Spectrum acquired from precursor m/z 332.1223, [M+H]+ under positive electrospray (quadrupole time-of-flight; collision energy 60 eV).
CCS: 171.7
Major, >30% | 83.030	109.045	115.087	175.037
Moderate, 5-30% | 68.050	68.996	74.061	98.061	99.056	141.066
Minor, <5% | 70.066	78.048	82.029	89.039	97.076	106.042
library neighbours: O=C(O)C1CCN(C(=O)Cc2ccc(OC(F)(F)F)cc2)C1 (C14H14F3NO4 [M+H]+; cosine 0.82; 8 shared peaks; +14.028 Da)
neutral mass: 331.1144
candidate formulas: C14H16F3N3O3 (+2.0 ppm), C19H22ClNS (-3.4 ppm), C13H21ClF3NO3 (-3.6 ppm), C11H20F3N3O3S (-8.2 ppm); 57 CHNOPSFCl formulas within 10 ppm
formula: C14H16F3N3O3
fragments: 175.037 C8H6F3O+, 115.087 C5H11N2O+, 74.061 C3H8NO+
name: 3-acetamido-N-{[3-(trifluoromethoxy)phenyl]methyl}azetidine-1-carboxamide
smiles: CC(=O)NC1CN(C(=O)NCc2cccc(OC(F)(F)F)c2)C1
